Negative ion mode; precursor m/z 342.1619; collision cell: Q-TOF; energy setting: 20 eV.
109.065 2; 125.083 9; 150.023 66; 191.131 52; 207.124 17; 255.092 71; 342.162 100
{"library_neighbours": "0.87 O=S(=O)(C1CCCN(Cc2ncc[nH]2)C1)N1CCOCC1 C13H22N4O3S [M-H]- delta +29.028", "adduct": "[M-H]-", "formula": "C14H25N5O3S", "precursor_ion": "C14H24N5O3S-", "neutral_losses": "C4H9NO (morpholine) to 255.092", "groups": "tertiary amine; sulfonamide; piperidine; morpholine", "smiles": "CCc1nc(CN2CCCC(S(=O)(=O)N3CCOCC3)C2)n[nH]1"}
